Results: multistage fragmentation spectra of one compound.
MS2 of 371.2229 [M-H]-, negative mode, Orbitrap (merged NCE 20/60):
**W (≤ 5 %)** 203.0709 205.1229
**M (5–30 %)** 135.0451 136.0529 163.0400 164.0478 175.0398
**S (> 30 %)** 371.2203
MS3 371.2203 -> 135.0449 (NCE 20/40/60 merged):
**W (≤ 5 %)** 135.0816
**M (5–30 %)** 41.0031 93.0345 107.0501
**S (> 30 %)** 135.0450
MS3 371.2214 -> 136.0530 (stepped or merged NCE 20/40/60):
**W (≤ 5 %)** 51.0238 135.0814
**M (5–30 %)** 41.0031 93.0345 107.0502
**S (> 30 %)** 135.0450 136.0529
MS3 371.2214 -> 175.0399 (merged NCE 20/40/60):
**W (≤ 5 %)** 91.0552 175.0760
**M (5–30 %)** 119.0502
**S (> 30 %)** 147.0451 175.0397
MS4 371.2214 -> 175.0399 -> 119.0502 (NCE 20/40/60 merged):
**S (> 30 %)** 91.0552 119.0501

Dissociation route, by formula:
C23H31O4- -(C15H24O2)-> C8H7O2-
C23H31O4- -(C15H23O2)-> C8H8O2-
{"formula": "C23H32O4", "name": "LL-Z1272.Episilon", "smiles": "CC(=CCc1c(O)cc(C)c(C=O)c1O)CCC1(C)C(C)CCC(=O)C1C"}
